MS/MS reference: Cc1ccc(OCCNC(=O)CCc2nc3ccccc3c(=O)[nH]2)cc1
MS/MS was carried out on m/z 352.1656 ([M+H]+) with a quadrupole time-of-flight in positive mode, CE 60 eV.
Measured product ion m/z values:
77.039	4	C6H5+
92.049	10
120.045	10
130.065	15	C9H8N+
132.045	17	C8H6NO+
155.061	13	C10H7N2+
173.071	100	C10H9N2O+
201.066	6	C11H9N2O2+
CCS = 185.8
